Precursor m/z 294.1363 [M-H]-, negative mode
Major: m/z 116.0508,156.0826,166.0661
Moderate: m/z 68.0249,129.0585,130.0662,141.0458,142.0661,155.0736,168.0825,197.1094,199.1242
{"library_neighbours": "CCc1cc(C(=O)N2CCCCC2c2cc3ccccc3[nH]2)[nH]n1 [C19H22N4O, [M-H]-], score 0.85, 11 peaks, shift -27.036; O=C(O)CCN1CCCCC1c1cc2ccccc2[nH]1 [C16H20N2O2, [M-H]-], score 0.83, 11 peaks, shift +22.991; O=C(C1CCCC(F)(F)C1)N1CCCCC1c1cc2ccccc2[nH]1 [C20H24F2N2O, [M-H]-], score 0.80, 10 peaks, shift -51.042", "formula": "C16H17N5O", "fragments": "166.0661 C12H8N-; 156.0826 C11H10N-; 116.0508 C8H6N-", "smiles": "c1cccc2[nH]c(C3CCCCN3C(=O)c3c[nH]nn3)cc12", "name": "2-[1-(1H-1,2,3-triazole-4-carbonyl)piperidin-2-yl]-1H-indole", "instrument": "Bruker timsTOF Pro 2", "collision_energy": "60 eV", "ccs": "172.0"}
